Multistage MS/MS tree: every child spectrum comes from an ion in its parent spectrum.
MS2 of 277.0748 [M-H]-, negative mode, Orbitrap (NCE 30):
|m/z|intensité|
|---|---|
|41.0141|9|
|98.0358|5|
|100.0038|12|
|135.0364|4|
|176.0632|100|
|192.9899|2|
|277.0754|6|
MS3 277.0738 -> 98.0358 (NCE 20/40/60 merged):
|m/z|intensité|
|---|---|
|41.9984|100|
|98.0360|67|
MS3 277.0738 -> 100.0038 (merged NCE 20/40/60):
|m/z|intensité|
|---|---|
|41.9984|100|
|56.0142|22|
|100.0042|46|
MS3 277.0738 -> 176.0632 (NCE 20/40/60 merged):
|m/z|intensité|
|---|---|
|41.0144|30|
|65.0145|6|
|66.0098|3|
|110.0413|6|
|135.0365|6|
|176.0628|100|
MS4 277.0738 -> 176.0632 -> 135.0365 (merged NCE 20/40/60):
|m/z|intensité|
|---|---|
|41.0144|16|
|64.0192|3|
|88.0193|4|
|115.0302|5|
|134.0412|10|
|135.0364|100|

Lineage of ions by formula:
C12H10FN4O3- -(C9H8FN3)-> C3H2NO3-
C12H10FN4O3- -(C3H3NO3)-> C9H7FN3- -(C2H3N)-> C7H4FN2-
- Which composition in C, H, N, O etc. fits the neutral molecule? C12H11FN4O3
- Please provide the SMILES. c1cc(F)ccc1-n1nc(C(=O)NCC(=O)O)nc1C
